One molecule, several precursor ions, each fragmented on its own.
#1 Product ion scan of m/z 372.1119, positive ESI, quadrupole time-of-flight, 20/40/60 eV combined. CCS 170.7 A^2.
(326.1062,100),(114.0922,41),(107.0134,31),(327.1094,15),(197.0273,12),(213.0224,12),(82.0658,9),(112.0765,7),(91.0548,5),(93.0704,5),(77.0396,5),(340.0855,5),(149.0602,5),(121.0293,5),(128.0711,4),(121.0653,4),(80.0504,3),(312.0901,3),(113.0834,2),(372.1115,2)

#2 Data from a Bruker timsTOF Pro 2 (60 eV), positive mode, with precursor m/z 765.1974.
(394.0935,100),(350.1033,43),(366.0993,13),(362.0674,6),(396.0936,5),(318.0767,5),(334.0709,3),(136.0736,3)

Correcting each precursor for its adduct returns 371.1046 from 372.1119 as [M+H]+, 371.1041 from 765.1974 as [2M+Na]+.
Question: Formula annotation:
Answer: C16H21NO7S
Question: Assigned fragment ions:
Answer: from the [2M+Na]+ precursor, 394.0935 C16H21NNaO7S+; 366.0993 C15H21NNaO6S+; 362.0674 C15H17NNaO6S+; 350.1033 C15H21NNaO5S+; 318.0767 C14H17NNaO4S+
Question: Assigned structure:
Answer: COCC1(C(=O)O)CCCN1S(=O)(=O)c1cccc2c1OCCCO2
